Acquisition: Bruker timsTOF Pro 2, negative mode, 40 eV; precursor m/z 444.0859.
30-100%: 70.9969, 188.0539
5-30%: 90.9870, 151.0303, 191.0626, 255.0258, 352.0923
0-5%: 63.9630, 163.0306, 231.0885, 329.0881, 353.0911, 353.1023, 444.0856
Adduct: [M-H]-
Neutral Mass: 445.0930
Candidate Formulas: C21H20FN3O3S2 (+0.4 ppm), C23H19Cl2F2N3 (+1.7 ppm), C14H21ClN9O2PS (-7.5 ppm), C13H27F3NO6PS2 (-8.5 ppm), C20H20ClN5O3S (-9.8 ppm); 297 CHNOPSFCl formulas within 10 ppm
Formula: C21H20FN3O3S2
Rdbe: 13
Groups: amide; aniline nitrogen; sulfonamide; benzene ring; thiazole; aryl fluoride
Smiles: c1cc(NC(=O)c2sc(Cc3ccccc3)nc2C)cc(N2CCCS2(=O)=O)c1F
Name: 2-benzyl-N-[3-(1,1-dioxo-1lambda6,2-thiazolidin-2-yl)-4-fluorophenyl]-4-methyl-1,3-thiazole-5-carboxamide
